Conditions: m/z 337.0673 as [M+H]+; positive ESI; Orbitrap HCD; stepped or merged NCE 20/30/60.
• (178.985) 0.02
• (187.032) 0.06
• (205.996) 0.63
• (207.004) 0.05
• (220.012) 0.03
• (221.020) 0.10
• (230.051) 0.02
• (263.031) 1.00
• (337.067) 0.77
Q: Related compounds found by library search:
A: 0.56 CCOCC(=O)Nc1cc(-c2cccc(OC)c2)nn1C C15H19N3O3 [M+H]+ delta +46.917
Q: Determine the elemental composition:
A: C15H16N2O3S2
Q: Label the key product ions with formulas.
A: 263.031 C12H11N2OS2+, 221.020 C10H9N2S2+, 207.004 C9H7N2S2+, 205.996 C9H6N2S2+, 187.032 C10H7N2S+
Q: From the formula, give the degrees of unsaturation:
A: 9
Q: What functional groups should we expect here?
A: ester; ketone; thioether; thiophene; pyrimidine
Q: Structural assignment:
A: CCOC(=O)C1CCc2sc3ncnc(SCC(C)=O)c3c21
